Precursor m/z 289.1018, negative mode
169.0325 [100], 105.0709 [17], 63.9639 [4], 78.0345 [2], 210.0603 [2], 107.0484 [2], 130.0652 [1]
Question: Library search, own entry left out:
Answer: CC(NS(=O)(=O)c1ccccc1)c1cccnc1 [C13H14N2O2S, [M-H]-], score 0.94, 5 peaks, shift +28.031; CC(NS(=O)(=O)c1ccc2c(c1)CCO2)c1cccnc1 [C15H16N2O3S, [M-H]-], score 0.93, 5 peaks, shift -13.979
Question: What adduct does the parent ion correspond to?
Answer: [M-H]-
Question: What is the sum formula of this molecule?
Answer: C15H18N2O2S
Question: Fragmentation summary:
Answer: 169.0325 C8H9O2S-, 105.0709 C8H9-, 63.9639 O2S-
Question: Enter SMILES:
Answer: Cc1ccc(C)c(S(=O)(=O)NC(C)c2cccnc2)c1
Question: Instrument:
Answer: Bruker timsTOF Pro 2
Question: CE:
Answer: 40 eV
Question: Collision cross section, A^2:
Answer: 165.3
